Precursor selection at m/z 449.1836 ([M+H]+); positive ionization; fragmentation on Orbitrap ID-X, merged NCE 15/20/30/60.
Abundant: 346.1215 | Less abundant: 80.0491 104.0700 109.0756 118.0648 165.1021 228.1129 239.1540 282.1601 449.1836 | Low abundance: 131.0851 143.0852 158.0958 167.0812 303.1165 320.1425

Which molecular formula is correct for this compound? C21H28N4O5S. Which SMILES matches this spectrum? CCOC(=O)CNC(=O)NC1CCN(C2=NS(=O)(=O)C(c3ccc(C)cc3)=C2C)CC1. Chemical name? ETHYL N-({1-[4-METHYL-5-(4-METHYLPHENYL)-1,1-DIOXIDO-3-ISOTHIAZOLYL]-4-PIPERIDINYL}CARBAMOYL)GLYCINATE.
